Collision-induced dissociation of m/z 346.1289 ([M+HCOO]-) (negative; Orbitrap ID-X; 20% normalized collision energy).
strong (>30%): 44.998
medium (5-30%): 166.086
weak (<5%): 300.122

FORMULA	C17H19NO4
SMILES	C1=CCC(C(=O)NCC(O)c2ccc(-c3ccco3)o2)CC1
